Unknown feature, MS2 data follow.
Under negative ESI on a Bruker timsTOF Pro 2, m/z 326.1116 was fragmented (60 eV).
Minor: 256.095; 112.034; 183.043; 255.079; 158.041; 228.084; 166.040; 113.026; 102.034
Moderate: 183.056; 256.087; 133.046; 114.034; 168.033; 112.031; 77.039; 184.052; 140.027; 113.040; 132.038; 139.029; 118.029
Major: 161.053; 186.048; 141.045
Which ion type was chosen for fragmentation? [M-H]-
Chemical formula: C18H15F2N3O
Name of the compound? N-(2-fluoro-1-phenylethyl)-3-(2-fluorophenyl)-1H-pyrazole-4-carboxamide
Report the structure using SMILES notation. O=C(NC(CF)c1ccccc1)c1c[nH]nc1-c1ccccc1F
